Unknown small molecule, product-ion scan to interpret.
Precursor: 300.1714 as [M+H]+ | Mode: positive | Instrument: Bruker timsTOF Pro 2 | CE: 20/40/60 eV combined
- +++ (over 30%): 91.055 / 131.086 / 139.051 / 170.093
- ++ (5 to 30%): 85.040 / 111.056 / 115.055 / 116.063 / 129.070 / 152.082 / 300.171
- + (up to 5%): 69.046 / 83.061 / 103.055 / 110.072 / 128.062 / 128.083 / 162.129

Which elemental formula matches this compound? C17H21N3O2
Substructure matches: amide, benzene ring
What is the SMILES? Cc1nnc(CCC(=O)N(C)C2CCc3ccccc3C2)o1
